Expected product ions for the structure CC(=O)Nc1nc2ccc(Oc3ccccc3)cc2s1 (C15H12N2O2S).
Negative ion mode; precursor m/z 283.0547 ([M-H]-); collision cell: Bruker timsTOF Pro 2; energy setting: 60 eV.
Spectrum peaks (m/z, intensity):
190.9934 29 C8H3N2O2S-
164.0053 22 C7H4N2OS-
162.9974 59 C7H3N2OS-
148.0109 9 C7H4N2S-
135.9867 100
130.0157 5
119.0241 3
Ion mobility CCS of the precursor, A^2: 168.7
